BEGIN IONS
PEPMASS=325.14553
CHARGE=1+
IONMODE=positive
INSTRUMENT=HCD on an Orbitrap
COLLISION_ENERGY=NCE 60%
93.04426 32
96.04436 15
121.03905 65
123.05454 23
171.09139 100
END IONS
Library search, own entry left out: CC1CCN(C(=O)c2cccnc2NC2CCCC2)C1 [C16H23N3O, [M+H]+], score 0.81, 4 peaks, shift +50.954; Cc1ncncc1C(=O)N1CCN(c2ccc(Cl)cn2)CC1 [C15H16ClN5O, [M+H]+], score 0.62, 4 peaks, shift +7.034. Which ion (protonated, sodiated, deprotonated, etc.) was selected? [M+H]+. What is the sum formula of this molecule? C18H17FN4O. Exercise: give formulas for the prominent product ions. 93.04426 C5H5N2+. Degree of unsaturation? 12. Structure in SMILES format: Fc1cccc(-c2noc(-c3cccnc3NC3CCCC3)n2)c1.
